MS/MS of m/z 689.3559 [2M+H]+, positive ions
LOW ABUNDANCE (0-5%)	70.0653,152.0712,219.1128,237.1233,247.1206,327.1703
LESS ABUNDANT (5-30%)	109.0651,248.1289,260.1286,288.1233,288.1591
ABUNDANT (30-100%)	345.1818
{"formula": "C19H24N2O4", "precursor_ion": "C38H49N4O8+", "fragments": "345.1818 C19H25N2O4+; 260.1286 C15H18NO3+; 248.1289 C14H18NO3+", "rdbe": "9", "smiles": "COc1ccc(NC(=O)C2C3CCCC32)cc1OCC(=O)NC1CC1", "instrument": "Bruker timsTOF Pro 2", "collision_energy": "40 eV", "ccs": "259.4"}
